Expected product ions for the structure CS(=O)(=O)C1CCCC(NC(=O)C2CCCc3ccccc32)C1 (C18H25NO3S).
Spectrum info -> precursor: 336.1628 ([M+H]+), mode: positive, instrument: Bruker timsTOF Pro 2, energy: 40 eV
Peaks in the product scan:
tall (above 30% of base peak): 131.086
medium (5-30%): 81.070,91.055,121.065,176.107,178.090
short (below 5%): 81.001,98.097,151.075,256.170
